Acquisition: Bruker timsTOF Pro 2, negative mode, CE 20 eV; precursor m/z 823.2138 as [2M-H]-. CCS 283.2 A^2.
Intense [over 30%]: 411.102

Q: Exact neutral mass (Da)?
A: 412.1093
Q: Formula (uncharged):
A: C21H20N2O5S
Q: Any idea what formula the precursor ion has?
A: C42H39N4O10S2-
Q: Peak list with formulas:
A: 411.102 C21H19N2O5S-
Q: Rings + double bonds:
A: 13
